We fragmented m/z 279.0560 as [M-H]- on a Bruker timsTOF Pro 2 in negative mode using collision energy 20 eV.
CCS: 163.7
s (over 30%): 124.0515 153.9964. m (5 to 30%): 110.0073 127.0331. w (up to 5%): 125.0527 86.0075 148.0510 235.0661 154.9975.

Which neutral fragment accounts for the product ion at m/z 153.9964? C5H7N3O. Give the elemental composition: C11H12N4O3S. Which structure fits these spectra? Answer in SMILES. Cc1cc(C(=O)NCCc2nc(C(=O)O)cs2)n[nH]1. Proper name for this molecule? 2-{2-[(5-methyl-1H-pyrazol-3-yl)formamido]ethyl}-1,3-thiazole-4-carboxylic acid.
